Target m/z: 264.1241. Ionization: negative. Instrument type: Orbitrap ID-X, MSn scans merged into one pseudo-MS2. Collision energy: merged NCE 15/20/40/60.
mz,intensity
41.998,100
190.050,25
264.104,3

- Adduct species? [M-H]-
- Formula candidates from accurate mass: C14H19NO4 (-0.1 ppm), C7H19N7O2S (-2.7 ppm), C9H20ClN5O2 (+3.1 ppm), C7H16F5N5 (-4.6 ppm); 7 CHNOPSFCl formulas within 5 ppm
- Candidate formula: C14H19NO4
- Which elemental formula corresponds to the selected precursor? C14H18NO4-
- Assign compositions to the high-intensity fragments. 41.998 CNO-
- Precursor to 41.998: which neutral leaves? C13H18O3
- Signature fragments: 41.998 = cyanate
- SMILES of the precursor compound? CC(C)(C)OC(=O)NC(CC(=O)O)c1ccccc1
